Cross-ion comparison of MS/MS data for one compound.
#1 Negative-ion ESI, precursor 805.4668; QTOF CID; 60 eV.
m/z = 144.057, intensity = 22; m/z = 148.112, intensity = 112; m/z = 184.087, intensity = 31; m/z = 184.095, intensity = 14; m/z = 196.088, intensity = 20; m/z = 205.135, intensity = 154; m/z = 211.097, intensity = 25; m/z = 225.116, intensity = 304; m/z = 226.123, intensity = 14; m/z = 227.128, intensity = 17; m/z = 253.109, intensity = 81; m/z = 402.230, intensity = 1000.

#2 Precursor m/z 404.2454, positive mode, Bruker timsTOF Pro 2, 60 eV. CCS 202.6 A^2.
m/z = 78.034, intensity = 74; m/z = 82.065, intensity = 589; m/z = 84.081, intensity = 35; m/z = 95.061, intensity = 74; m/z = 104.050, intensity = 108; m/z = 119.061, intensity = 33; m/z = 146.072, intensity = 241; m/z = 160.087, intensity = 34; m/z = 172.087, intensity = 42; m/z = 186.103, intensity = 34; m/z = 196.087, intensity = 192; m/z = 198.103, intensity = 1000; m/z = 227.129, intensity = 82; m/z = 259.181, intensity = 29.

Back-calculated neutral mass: 403.2370 from 805.4668 as [2M-H]-, 403.2381 from 404.2454 as [M+H]+.
1. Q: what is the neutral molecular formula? C24H29N5O
2. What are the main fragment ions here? from the [2M-H]- precursor, 402.230 C24H28N5O-, 253.109 C14H13N4O-, 225.116 C13H13N4-, 205.135 C12H17N2O-, 148.112 C10H14N-
3. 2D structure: CCc1cccc(CC)c1NC(=O)CN1CCCC1c1nc(-c2ccccc2)n[nH]1
4. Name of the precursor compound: N-(2,6-diethylphenyl)-2-[2-(3-phenyl-1H-1,2,4-triazol-5-yl)pyrrolidin-1-yl]acetamide
